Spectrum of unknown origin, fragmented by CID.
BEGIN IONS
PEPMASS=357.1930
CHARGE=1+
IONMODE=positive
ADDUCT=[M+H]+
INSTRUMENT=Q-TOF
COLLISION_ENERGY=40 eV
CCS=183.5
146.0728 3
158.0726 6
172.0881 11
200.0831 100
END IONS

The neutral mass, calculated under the [M+H]+ assumption, is 357.1930 - 1.0073 = 356.1857 Da.
Taking C19H24N4O3 from the 48 candidates at 10 ppm (+2.5 ppm error, RDBE 10).
Peak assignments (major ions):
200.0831 C11H10N3O+, loss of C8H15NO2
172.0881 C10H10N3+, loss of C9H15NO3
158.0726 C9H8N3+, loss of C10H17NO3
Assign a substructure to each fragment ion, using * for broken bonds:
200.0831 *C(=O)CCc1nncn1-c1ccccc1
172.0881 *CCc1nncn1-c1ccccc1
158.0726 *Cc1nncn1-c1ccccc1
Spectrum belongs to 3-{1-[3-(4-phenyl-4H-1,2,4-triazol-3-yl)propanoyl]piperidin-3-yl}propanoic acid (C19H24N4O3); structure given as O=C(O)CCC1CCCN(C(=O)CCc2nncn2-c2ccccc2)C1.
